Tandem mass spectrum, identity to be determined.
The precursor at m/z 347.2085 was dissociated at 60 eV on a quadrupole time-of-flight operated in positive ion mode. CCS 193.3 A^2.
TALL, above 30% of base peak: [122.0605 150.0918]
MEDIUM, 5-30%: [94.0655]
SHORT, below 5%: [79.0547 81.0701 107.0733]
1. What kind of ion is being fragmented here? [M+H]+
2. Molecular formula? C18H26N4O3
3. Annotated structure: CCn1c(C)cc(C(=O)NCC2CC(c3nc(C)no3)CC2O)c1C
